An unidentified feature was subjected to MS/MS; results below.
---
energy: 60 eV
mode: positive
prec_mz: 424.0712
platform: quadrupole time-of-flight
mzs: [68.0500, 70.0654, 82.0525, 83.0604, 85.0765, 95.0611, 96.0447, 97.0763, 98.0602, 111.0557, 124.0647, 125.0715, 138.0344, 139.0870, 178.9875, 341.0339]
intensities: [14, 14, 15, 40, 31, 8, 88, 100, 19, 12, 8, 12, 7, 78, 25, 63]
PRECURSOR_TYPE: [M+H]+. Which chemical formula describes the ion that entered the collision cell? C16H18ClF3N3O3S+. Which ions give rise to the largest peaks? 341.0339 C12H13ClF3N2O2S+; 139.0870 C7H11N2O+; 97.0763 C5H9N2+; 96.0447 C5H6NO+; 83.0604 C4H7N2+. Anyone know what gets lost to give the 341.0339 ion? C4H5NO. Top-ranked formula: C16H17ClF3N3O3S. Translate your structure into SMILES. O=S(=O)(c1ccc(Cl)c(C(F)(F)F)c1)N1CCN(Cc2cc(C)no2)CC1.
